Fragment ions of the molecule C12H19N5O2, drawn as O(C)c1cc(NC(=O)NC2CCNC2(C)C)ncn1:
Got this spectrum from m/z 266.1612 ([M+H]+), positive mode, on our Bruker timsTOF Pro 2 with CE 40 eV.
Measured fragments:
152.046 1.00
141.103 0.33
126.067 0.23
124.076 0.04
111.019 0.58
98.097 0.15
86.097 0.06
85.040 0.07
CCS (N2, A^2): 162.6
